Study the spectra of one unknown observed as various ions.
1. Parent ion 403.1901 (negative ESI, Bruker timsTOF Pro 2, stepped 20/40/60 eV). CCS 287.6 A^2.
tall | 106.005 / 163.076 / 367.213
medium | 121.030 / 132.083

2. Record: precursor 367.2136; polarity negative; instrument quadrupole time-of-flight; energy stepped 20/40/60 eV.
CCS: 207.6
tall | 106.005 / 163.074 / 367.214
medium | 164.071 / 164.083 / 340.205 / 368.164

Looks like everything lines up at 368.2207 from 403.1901 as [M+Cl]-, 368.2209 from 367.2136 as [M-H]- neutral.
Formula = C21H28N4O2
Fragments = from the [M-H]- precursor, 340.205 C20H26N3O2-; 164.083 C8H10N3O-; 106.005 C4N3O-
Smiles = Cc1ccc(C(CNc2oc(CC(C)C)nc2C#N)N2CCOCC2)cc1
Name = 5-{[2-(4-methylphenyl)-2-(morpholin-4-yl)ethyl]amino}-2-(2-methylpropyl)-1,3-oxazole-4-carbonitrile
